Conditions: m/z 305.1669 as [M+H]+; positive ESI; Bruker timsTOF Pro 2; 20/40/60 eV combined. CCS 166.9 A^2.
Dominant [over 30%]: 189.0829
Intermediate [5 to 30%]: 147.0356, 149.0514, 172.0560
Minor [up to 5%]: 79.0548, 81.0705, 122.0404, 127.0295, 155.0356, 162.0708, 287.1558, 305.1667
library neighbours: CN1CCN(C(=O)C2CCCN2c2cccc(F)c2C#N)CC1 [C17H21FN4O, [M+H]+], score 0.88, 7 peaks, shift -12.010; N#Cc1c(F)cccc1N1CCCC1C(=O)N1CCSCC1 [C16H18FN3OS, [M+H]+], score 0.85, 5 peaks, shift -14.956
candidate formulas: C9H23ClF2N6O (+2.1 ppm), C17H21FN2O2 (+3.0 ppm), C14H25ClF4 (+5.0 ppm), C12H21F5N2O (+7.3 ppm), C15H29O2PS (-9.7 ppm); 25 CHNOPSFCl formulas within 10 ppm
formula: C17H21FN2O2
rdbe: 8
smiles: CC1(O)CCOCC1C1CCCN1c1cccc(F)c1C#N
